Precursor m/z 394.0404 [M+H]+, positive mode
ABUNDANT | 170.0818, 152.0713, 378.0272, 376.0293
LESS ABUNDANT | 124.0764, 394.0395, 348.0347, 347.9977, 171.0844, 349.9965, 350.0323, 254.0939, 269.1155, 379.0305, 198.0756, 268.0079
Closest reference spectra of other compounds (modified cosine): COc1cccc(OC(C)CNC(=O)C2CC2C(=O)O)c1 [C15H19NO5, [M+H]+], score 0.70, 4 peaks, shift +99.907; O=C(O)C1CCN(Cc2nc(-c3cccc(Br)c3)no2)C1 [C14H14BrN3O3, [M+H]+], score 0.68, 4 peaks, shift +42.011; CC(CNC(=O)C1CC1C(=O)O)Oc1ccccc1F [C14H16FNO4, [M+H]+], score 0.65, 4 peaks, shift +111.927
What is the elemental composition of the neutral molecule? C16H16BrN3O4
Output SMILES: CC(NC(=O)C1(C(=O)O)CCC1)c1nc(-c2ccc(Br)cc2)no1
Instrument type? Bruker timsTOF Pro 2
Which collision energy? 20 eV
Collision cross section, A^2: 183.7
